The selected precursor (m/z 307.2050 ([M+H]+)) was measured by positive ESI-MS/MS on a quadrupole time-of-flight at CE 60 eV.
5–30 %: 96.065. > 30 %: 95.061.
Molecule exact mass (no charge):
306.1968
Candidate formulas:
C15H23FN6 (+2.9 ppm), C12H27FN6S (-8.1 ppm), C16H28F2O3 (-9.6 ppm); 13 CHNOPSFCl formulas within 10 ppm
Best-fit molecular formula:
C15H23FN6
Parent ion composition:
C15H24FN6+
Fragment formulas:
95.061 C5H7N2+
Any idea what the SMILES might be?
Cn1cncc1CNCC1CC(F)CN1Cc1nccn1C
